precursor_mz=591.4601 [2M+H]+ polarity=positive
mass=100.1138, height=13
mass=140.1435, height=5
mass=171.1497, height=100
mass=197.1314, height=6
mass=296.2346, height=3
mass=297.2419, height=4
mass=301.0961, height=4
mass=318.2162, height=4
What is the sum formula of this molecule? C16H29N3O2. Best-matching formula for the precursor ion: C32H59N6O4+. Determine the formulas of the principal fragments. 296.2346 C16H30N3O2+, 171.1497 C9H19N2O+, 100.1138 C6H14N+. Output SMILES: N(C(=O)NC(C)C(=O)N1CCCCC1C)C1CCCCC1. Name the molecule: 3-cyclohexyl-1-[1-(2-methylpiperidin-1-yl)-1-oxopropan-2-yl]urea. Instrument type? Bruker timsTOF Pro 2. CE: 40 eV.
